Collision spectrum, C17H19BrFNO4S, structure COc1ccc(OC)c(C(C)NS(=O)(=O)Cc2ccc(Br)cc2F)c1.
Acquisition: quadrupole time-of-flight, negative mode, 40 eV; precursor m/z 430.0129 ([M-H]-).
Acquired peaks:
63.963|93[O2S-] 77.965|11[NO2S-] 78.919|100[Br-] 107.051|15[C7H7O-] 186.955|29[C7H5BrF-] 207.975|14 244.916|18 362.036|43
Ion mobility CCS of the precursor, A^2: 185.4
